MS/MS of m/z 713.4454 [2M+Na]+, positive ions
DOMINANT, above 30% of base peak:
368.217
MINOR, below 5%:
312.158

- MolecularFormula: C17H27N7O
- Assigned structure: COC1CC(c2nc(C3CC3)n[nH]2)N(Cc2cn(C(C)(C)C)nn2)C1
- Which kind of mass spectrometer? Bruker timsTOF Pro 2
- Which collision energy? 40 eV
- CCS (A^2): 262.3
